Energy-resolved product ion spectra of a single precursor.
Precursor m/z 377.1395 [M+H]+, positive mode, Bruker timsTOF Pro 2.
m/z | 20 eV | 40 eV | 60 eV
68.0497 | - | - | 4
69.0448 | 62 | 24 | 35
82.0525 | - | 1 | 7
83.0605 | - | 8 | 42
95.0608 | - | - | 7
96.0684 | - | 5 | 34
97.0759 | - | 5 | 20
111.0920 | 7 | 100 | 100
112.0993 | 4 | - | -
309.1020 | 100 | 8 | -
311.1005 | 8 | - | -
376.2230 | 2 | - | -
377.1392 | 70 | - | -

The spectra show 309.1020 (C13H17N4O3S+) as the strongest signal at low energy, with 111.0920 (C6H11N2+) taking its place at high energy.
Assigned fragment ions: 309.1020 C13H17N4O3S+; 111.0920 C6H11N2+; 97.0759 C5H9N2+; 96.0684 C5H8N2+; 83.0605 C4H7N2+; 69.0448 C3H5N2+. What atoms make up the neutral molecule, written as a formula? C16H20N6O3S. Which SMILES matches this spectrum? C1CN(CC)C(c2ncc[nH]2)CN1S(=O)(=O)c1cnc2onc(C)c2c1.
